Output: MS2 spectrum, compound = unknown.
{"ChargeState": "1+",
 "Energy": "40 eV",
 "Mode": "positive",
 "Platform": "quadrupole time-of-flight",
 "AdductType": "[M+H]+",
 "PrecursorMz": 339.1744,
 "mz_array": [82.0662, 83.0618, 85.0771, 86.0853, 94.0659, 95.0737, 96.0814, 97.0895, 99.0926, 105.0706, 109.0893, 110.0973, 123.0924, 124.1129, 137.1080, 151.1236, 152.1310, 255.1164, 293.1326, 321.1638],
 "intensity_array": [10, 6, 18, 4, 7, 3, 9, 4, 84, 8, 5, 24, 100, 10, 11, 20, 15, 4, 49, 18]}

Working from [M+H]+: M = 339.1744 - 1.0073 = 338.1671 Da.
The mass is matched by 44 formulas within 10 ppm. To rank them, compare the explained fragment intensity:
C15H20F2N6O +1.4 ppm, 91%
C17H26N2O3S +2.1 ppm, 91%
C11H27N6O2PS +5.2 ppm, 91%
C10H23FN8O2S +6.7 ppm, 91%
Both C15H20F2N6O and C17H26N2O3S rationalize the MS/MS pattern to the same extent, and the correct formula is C17H26N2O3S (+2.1 ppm, RDBE 6).
My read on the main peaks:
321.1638 C17H25N2O2S+, loss of water (H2O)
293.1326 C15H21N2O2S+, loss of C2H6O
152.1310 C9H16N2+, loss of C8H11O3S
151.1236 C9H15N2+, loss of C8H12O3S
137.1080 C8H13N2+, loss of C9H14O3S
123.0924 C7H11N2+, loss of C10H16O3S
110.0973 C7H12N+, loss of C10H15NO3S
99.0926 C5H11N2+, loss of C12H16O3S
85.0771 C4H9N2+, loss of C13H18O3S
Annotation: Cc1ccc(S(=O)(=O)N2CCN(CC3(O)CCC3)CC2)c(C)c1, C17H26N2O3S
